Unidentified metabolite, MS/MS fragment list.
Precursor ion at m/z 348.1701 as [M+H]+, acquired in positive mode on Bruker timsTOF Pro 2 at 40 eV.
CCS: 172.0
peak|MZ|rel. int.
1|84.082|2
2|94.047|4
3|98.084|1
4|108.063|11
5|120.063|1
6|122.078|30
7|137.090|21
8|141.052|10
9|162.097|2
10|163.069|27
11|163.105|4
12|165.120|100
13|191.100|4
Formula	C16H21F4N3O
Smiles	CC(NC(=O)N1CCCN(CC(F)F)CC1)c1cccc(F)c1F
Name	4-(2,2-difluoroethyl)-N-[1-(2,3-difluorophenyl)ethyl]-1,4-diazepane-1-carboxamide
